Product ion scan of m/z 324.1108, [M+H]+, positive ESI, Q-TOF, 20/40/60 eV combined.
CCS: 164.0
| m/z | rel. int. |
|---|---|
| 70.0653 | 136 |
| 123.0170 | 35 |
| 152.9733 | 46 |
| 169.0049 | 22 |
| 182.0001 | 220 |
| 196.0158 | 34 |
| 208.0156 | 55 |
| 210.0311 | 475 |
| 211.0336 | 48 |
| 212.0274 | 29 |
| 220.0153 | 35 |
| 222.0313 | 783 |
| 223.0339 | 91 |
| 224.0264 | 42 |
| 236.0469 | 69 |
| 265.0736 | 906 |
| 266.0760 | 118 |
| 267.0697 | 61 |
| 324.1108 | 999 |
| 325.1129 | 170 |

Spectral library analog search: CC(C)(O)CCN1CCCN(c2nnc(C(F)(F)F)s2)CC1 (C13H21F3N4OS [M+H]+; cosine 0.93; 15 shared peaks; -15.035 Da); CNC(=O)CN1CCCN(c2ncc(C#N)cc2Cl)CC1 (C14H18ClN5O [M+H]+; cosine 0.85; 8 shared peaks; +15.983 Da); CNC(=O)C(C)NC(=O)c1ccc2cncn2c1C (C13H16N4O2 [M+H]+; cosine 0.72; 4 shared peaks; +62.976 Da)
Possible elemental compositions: C12H21NO7S (-1.1 ppm), C11H16F3N5OS (+2.3 ppm), C13H15ClFN7 (-8.1 ppm); 53 CHNOPSFCl formulas within 10 ppm
Which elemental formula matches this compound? C11H16F3N5OS
Substructure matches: amide, tertiary amine, trifluoromethyl
Elucidated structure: CNC(=O)CN1CCCN(c2nnc(C(F)(F)F)s2)CC1
Structure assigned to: N-methyl-2-{4-[5-(trifluoromethyl)-1,3,4-thiadiazol-2-yl]-1,4-diazepan-1-yl}acetamide
